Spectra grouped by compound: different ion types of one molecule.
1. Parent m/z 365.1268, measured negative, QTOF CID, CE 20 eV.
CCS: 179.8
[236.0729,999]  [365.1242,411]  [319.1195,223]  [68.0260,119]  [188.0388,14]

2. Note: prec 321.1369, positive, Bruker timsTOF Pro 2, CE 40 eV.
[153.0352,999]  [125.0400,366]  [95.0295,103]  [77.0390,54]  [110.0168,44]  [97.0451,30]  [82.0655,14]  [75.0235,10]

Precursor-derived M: 320.1286 from 365.1268 as [M+HCOO]-; 320.1296 from 321.1369 as [M+H]+.
Question: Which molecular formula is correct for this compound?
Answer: C15H17FN4O3
Question: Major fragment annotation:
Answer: from the [M+HCOO]- precursor, 319.1195 C15H16FN4O3-, 236.0729 C12H11FNO3-, 68.0260 C2H2N3-
Question: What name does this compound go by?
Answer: 1-(4-fluoro-3-methoxybenzoyl)-3-[(1H-1,2,3-triazol-1-yl)methyl]pyrrolidin-3-ol
Question: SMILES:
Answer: C1CC(O)(Cn2ccnn2)CN1C(=O)c1ccc(F)c(OC)c1
